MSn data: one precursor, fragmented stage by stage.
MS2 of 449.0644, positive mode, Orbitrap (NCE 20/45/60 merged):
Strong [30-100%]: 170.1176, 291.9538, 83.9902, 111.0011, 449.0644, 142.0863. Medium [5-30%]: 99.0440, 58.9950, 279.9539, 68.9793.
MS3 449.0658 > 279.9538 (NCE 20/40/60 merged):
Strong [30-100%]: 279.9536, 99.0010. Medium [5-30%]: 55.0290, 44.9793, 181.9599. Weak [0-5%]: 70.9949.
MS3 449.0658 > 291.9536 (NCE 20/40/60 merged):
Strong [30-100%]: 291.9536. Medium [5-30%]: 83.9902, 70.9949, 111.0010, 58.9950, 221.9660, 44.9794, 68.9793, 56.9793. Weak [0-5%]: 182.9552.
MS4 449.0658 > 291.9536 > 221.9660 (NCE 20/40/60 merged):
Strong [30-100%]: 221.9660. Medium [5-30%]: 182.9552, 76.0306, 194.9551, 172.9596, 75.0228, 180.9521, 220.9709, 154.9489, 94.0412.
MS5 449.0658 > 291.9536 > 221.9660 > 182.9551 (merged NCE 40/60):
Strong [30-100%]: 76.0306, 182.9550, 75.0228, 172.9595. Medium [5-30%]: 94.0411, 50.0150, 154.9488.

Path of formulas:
C19H22BrN4O2S+ -(C9H15NO2)-> C10H7BrN3S+
C19H22BrN4O2S+ -(C8H15NO2)-> C11H7BrN3S+
Adduct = [M+H]+
Formula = C19H21BrN4O2S
Smiles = CCOC(=O)C1CCCN(Cc2cn3c(-c4ccc(Br)cc4)nnc3s2)C1
